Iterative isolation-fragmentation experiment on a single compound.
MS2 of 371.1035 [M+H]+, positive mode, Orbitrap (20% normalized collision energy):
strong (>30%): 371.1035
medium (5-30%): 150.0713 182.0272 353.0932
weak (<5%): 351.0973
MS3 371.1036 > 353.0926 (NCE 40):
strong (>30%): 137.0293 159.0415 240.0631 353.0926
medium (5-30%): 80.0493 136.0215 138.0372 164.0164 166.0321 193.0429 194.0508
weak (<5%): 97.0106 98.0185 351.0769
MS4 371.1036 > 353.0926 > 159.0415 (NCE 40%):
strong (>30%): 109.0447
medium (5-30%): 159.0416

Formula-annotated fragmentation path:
C17H18F3N2O2S+ -(H2O)-> C17H16F3N2OS+ -(C9H10N2OS)-> C8H6F3+
FORMULA: C17H17F3N2O2S
SMILES: CN(Cc1ccccc1C(F)(F)F)C(=O)c1cnc(C2CCCO2)s1
